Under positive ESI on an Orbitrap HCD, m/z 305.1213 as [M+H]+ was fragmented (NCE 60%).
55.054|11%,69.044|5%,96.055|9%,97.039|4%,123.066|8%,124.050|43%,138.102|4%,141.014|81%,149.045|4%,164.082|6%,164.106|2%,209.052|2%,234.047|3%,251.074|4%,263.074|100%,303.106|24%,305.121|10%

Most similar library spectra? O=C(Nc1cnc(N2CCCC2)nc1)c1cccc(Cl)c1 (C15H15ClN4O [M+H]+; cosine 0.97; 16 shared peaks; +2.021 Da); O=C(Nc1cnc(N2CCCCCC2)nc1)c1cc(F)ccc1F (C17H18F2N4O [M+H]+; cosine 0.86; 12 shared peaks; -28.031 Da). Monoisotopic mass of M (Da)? 304.1136. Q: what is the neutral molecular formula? C15H14F2N4O. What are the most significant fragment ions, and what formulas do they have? 263.074 C12H9F2N4O+, 251.074 C11H9F2N4O+, 149.045 C6H5N4O+, 141.014 C7H3F2O+, 124.050 C5H6N3O+, 123.066 C5H7N4+, 96.055 C4H6N3+, 55.054 C4H7+. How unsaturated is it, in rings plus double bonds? 10. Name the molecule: 3,5-DIFLUORO-N-[2-(PYRROLIDIN-1-YL)PYRIMIDIN-5-YL]BENZAMIDE. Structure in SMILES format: O=C(Nc1cnc(N2CCCC2)nc1)c1cc(F)cc(F)c1.
